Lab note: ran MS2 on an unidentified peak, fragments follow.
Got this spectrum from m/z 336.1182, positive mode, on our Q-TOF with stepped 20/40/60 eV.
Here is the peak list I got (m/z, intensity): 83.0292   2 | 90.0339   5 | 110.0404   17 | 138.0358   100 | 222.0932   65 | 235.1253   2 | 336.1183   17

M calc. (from [M+H]+): 336.1182 - 1.0073 = 335.1109 Da
Accurate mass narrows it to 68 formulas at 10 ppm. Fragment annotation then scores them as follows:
C9H18FN9S2 -0.4 ppm, 100%
C16H18FN3O2S +1.6 ppm, 100%
C11H13F4N7O -2.5 ppm, 100%
C13H17ClF3N5 -4.6 ppm, 100%
C13H16F3N3O4 +4.9 ppm, 100%
Candidates C16H18FN3O2S and C9H18FN9S2 explain the spectrum equally; C16H18FN3O2S is correct (+1.6 ppm, RDBE 9).
Candidate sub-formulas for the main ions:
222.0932 C12H13FNO2+, loss of C4H6N2S
138.0358 C7H5FNO+, loss of C9H14N2OS
110.0404 C6H5FN+, loss of C10H14N2O2S
90.0339 C6H4N+, loss of C10H15FN2O2S
The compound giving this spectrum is 3-fluoro-N-methyl-4-(3-methylbutanamido)-N-(1,3-thiazol-2-yl)benzamide, C16H18FN3O2S, SMILES CC(C)CC(=O)Nc1ccc(C(=O)N(C)c2nccs2)cc1F.
